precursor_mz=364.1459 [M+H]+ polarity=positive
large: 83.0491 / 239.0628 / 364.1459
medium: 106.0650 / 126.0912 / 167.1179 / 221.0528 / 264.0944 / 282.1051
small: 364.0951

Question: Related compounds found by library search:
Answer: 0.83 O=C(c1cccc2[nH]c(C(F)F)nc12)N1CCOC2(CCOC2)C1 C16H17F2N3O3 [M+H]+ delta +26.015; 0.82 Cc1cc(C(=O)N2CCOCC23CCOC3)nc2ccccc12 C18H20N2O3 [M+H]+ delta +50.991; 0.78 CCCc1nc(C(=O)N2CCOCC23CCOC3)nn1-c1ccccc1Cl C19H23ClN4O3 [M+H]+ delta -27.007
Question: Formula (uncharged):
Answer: C18H19F2N3O3
Question: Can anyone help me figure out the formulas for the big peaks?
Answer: 282.1051 C13H14F2N3O2+, 264.0944 C13H12F2N3O+, 221.0528 C11H7F2N2O+, 126.0912 C7H12NO+, 106.0650 C7H8N+, 83.0491 C5H7O+
Question: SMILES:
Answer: Cc1cn(-c2c(F)cccc2F)nc1C(=O)N1CCOCC12CCOC2
Question: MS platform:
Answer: Orbitrap ID-X
Question: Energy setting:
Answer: NCE 20%
